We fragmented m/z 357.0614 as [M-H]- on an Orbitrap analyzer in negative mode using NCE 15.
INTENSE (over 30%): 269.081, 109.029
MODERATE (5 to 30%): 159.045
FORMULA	C18H14O8
FRAGMENTS	269.081 C16H13O4-, 159.045 C10H7O2-, 109.029 C6H5O2-
CLASS	Phenylpropanoids and polyketides > Stilbenes
GROUPS	carboxylic acid, phenol, benzene ring
SMILES	O=C(O)C=Cc1ccc(O)c(O)c1C(=Cc1ccc(O)c(O)c1)C(=O)O
